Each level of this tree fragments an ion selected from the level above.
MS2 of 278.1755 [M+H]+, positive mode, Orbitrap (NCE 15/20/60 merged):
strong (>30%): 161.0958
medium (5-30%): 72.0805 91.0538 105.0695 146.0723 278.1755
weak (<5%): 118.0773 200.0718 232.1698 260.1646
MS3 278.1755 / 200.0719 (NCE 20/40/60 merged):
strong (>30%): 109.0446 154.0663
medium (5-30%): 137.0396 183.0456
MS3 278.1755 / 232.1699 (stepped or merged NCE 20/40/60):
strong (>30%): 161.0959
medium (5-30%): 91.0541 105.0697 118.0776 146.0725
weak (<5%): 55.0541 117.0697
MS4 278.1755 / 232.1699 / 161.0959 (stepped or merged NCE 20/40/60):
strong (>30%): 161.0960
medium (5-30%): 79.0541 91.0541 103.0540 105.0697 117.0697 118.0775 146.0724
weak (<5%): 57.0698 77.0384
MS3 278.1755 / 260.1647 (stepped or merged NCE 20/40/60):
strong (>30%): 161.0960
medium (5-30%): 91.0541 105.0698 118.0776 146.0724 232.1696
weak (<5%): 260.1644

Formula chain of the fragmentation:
C16H24NO3+, minus C4H14O gives C12H10NO2+
C16H24NO3+, minus CH2O2 gives C15H22NO+, minus C4H9N gives C11H13O+
C16H24NO3+, minus H2O gives C16H22NO2+
Proposed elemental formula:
C16H23NO3
Top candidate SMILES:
CC(C)C(NC(=O)c1ccc(C(C)(C)C)cc1)C(=O)O
